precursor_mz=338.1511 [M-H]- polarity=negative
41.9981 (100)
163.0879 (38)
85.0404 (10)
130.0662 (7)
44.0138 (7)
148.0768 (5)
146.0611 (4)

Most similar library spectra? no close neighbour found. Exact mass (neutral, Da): 339.1583. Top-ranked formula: C19H21N3O3. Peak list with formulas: 163.0879 C9H11N2O-, 148.0768 C9H10NO-, 146.0611 C9H8NO-, 130.0662 C9H8N-, 85.0404 C3H5N2O-, 44.0138 CH2NO-, 41.9981 CNO-. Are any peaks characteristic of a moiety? 41.9981 = cyanate. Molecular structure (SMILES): O=C(NCCNC(=O)c1ccccc1)NC1c2ccccc2CC1O. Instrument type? Orbitrap ID-X. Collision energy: NCE 60.
